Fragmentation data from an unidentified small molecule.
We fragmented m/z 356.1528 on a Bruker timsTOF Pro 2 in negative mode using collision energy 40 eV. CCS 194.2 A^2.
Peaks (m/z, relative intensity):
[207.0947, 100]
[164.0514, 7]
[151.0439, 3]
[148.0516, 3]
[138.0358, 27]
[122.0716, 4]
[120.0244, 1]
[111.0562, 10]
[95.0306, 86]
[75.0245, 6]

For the [M-H]- case the neutral comes to 356.1528 + 1.0073 = 357.1601 Da.
51 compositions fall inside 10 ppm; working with C18H20FN5O2 (-0.1 ppm; RDBE 11).
Sub-formulas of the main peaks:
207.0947 C11H12FN2O-, loss of C7H7N3O
164.0514 C9H7FNO-, loss of C9H12N4O
138.0358 C7H5FNO-, loss of C11H14N4O
122.0716 C6H8N3-, loss of C12H11FN2O2
111.0562 C5H7N2O-, loss of C13H12FN3O
95.0306 C6H4F-, loss of C12H15N5O2
75.0245 C6H3-, loss of C12H16FN5O2
Name: N-(2-ethylpyrimidin-5-yl)-4-(3-fluorobenzoyl)piperazine-1-carboxamide; Formula: C18H20FN5O2; SMILES: CCc1ncc(NC(=O)N2CCN(C(=O)c3cccc(F)c3)CC2)cn1
